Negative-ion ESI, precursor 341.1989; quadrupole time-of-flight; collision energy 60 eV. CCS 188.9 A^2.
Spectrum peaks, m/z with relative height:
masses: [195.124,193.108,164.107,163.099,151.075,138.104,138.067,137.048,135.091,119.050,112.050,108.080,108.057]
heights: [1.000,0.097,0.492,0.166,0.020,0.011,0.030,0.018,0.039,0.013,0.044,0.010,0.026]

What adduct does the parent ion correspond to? [M-H]-. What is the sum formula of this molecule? C19H26N4O2. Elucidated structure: c1(C)ccc(C)cc1CC(=O)N1CCCCC1c1nc(COC)n[nH]1.
